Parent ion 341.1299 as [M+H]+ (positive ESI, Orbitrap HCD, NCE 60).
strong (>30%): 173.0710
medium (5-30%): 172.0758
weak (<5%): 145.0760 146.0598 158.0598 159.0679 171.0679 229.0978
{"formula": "C19H17FN2O3", "smiles": "c1(F)ccccc1OC(C)C(=O)NCc1cncc(-c2ccco2)c1"}
